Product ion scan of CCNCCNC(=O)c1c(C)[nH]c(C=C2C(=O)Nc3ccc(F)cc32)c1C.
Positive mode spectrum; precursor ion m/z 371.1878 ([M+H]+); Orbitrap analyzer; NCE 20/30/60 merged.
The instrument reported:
   mass/charge         height     Annotation
--------------------------------------------
      371.1891              4   C20H24FN4O2+
      326.1305             13   C18H17FN3O2+
      283.0884            100   C16H12FN2O2+
      255.0934             17    C15H12FN2O+
      240.0701              5     C14H9FN2O+
      238.0668             28      C15H9FNO+
      237.0827              5     C15H10FN2+
      228.0826              3
      227.0986              7     C14H12FN2+
      214.0668             11
      210.0720              7       C14H9FN+
      200.0874              3
      189.0463              8
      186.0718              2
       89.1071             14       C4H13N2+
       72.0806              8        C4H10N+
